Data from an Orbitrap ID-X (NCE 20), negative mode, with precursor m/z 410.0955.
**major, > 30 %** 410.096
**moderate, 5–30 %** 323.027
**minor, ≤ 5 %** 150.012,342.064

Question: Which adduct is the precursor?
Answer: [M-H]-
Question: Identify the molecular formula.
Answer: C16H21N5O4S2
Question: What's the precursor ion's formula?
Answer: C16H20N5O4S2-
Question: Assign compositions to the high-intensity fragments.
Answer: 323.027 C12H11N4O3S2-
Question: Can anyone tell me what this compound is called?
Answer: N-(2,1,3-BENZOTHIADIAZOL-4-YL)-1-(MORPHOLINE-4-SULFONYL)PIPERIDINE-4-CARBOXAMIDE
Question: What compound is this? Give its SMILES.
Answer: S(=O)(=O)(N1CCOCC1)N1CCC(C(=O)Nc2cccc3nsnc23)CC1
